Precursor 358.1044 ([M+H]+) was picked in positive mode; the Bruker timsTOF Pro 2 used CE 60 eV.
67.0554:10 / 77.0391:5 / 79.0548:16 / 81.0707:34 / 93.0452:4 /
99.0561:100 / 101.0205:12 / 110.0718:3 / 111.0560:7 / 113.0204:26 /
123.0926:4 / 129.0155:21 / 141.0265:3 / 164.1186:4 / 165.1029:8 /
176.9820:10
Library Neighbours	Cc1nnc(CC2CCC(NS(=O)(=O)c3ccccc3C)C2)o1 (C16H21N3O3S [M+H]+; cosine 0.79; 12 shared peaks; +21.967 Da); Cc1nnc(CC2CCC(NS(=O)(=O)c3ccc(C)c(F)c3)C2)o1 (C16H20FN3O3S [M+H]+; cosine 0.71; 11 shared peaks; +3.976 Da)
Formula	C15H17F2N3O3S
Precursor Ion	C15H18F2N3O3S+
Fragments	113.0204 C6H3F2+; 99.0561 C4H7N2O+; 81.0707 C6H9+
Groups	sulfonamide, benzene ring, aryl fluoride
Smiles	C1CC(NS(=O)(=O)c2ccc(F)cc2F)CC1Cc1nnc(C)o1
Name	2,4-difluoro-N-[(1S,3R)-3-[(5-methyl-1,3,4-oxadiazol-2-yl)methyl]cyclopentyl]benzene-1-sulfonamide
